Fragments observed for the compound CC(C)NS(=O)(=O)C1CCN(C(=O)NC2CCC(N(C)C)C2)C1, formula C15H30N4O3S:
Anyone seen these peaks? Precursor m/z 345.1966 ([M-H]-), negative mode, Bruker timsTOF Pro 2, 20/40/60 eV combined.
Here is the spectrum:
dominant (above 30% of base peak): m/z 191.0856 [C7H15N2O2S-]
intermediate (5-30%): m/z 105.9966 [C2H4NO2S-]; 122.0279 [C3H8NO2S-]; 300.1586
minor (below 5%): m/z 95.0603 [C5H7N2-]; 121.0187
CCS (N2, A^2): 196.0
